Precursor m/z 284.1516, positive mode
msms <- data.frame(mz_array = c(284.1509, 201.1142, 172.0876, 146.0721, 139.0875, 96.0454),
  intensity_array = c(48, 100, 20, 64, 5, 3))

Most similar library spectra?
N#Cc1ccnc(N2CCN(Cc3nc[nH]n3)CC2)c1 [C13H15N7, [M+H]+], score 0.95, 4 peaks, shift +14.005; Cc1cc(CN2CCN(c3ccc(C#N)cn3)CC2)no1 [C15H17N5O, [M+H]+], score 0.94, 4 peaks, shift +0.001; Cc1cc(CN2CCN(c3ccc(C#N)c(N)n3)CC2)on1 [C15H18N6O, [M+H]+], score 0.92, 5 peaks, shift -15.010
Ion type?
[M+H]+
Which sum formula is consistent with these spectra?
C15H17N5O
Any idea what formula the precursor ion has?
C15H18N5O+
Main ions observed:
201.1142 C11H13N4+; 172.0876 C10H10N3+; 146.0721 C8H8N3+
Hydrogen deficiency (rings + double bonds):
10
Identify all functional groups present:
tertiary amine; nitrile; pyridine; piperazine
Top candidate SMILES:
Cc1cc(CN2CCN(c3ccc(C#N)cn3)CC2)on1
Instrument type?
Bruker timsTOF Pro 2
Energy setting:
20 eV
